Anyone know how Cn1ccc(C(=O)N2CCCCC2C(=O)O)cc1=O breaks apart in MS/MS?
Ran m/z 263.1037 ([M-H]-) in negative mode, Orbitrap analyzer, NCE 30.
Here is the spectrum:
strong (>30%): 108.045 [C6H6NO-]
medium (5-30%): 162.092 191.118 [C11H15N2O-]
weak (<5%): 80.050 [C5H6N-] 82.066 [C5H8N-] 152.035 263.103 [C13H15N2O4-]
